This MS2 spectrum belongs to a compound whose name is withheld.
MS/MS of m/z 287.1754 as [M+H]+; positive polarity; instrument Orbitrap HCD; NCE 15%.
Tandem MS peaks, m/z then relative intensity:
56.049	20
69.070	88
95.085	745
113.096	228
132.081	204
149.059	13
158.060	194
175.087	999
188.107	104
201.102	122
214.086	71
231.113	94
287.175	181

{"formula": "C17H22N2O2", "smiles": "Cn1c(C(=O)NC2CCOC(C)(C)C2)cc2ccccc21"}
